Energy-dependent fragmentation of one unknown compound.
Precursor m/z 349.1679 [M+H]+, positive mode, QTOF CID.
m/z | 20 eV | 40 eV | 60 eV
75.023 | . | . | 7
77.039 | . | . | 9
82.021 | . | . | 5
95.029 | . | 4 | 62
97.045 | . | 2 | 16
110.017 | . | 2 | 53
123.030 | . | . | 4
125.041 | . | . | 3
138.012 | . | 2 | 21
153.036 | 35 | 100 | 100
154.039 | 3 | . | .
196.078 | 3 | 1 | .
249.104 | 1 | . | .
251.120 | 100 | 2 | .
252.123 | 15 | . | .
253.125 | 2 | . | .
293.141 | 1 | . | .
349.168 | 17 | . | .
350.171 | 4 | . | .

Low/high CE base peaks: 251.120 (C13H16FN2O2+) / 153.036 (C8H6FO2+).
Question: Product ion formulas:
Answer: 251.120 C13H16FN2O2+; 153.036 C8H6FO2+; 97.045 C6H6F+; 95.029 C6H4F+
Question: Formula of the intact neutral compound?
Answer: C17H21FN4O3
Question: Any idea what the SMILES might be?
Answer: CCc1nc(CN2CCN(C(=O)c3cc(F)ccc3OC)CC2)no1
